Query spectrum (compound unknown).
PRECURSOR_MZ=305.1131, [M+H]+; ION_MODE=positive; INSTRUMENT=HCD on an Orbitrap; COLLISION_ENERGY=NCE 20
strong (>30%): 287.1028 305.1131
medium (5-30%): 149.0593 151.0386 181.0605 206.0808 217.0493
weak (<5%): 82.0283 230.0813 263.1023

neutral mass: 304.1059
precursor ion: C15H17N2O5+
fragments: 287.1028 C15H15N2O4+; 263.1023 C13H15N2O4+; 151.0386 C8H7O3+; 149.0593 C9H9O2+
neutral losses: H2O (water) to 287.1028
formula: C15H16N2O5
rdbe: 9
groups: ketone, methoxy, benzene ring, pyrimidine
smiles: COc1ccc(C(C)=O)c(Oc2cc(=O)n(C)c(=O)n2C)c1
